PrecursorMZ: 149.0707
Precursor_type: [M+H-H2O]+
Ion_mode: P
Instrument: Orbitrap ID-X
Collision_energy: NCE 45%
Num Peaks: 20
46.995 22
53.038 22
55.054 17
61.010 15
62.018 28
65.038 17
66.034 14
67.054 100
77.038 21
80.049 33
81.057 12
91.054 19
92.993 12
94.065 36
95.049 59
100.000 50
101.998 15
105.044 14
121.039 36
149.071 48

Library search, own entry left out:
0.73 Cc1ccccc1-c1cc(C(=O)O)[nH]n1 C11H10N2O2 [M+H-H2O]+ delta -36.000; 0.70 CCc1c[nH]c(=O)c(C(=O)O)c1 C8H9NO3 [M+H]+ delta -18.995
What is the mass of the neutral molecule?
166.0742
Formula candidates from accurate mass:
C8H10N2O2 (-1.4 ppm)
Neutral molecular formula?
C8H10N2O2
Name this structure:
4,5,6,7-Tetrahydro-1H-indazole-3-carboxylic acid
Write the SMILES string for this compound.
C1CCCc2[nH]nc(C(=O)O)c21
